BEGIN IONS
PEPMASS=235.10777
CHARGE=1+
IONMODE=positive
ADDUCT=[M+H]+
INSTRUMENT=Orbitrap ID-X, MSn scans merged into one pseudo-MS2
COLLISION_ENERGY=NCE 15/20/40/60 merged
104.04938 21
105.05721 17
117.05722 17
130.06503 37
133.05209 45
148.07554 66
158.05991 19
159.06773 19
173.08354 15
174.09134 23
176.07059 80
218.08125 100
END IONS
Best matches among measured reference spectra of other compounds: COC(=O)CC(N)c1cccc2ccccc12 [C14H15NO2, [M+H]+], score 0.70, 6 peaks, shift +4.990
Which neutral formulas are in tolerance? C12H14N2O3 (+0.2 ppm), C10H16F2N2S (+1.1 ppm), C7H15ClN6O (+3.9 ppm), C6H15N6O2P (+4.6 ppm), C9H15FN2O4 (-4.7 ppm)
Elemental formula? C12H14N2O3
PRECURSOR_FORMULA: C12H15N2O3+
Losses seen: H3N (ammonia) to 218.08125
Telltale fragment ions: 130.06503 = indolylmethyl (quinolinium)
Into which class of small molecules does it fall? Organoheterocyclic compounds / Indoles and derivatives
Biosynthetic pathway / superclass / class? Amino acids and Peptides > Small peptides
Key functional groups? carboxylic acid; methoxy; primary amine; benzene ring; indole
Best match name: 5-Methoxy-dl-tryptophan
Assigned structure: COc1ccc2[nH]cc(CC(N)C(=O)O)c2c1
Has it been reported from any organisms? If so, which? Solanum lycopersicum
